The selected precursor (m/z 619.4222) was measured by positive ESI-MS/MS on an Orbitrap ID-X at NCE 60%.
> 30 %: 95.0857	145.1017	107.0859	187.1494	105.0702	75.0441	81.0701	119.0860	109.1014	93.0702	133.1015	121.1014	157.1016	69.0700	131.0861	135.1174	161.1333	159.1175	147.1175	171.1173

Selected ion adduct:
[M+H]+
So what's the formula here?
C36H58O8
To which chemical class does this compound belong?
Prenol lipids
NP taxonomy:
Terpenoids; Triterpenoids
Candidate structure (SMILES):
CC1OC(OC2CCC3(C)C(CCC4(C)C3C=CC35OCC6(CCC(C)(C)CC63)C(O)CC45C)C2(C)CO)C(O)C(O)C1O
source_family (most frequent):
Apiaceae
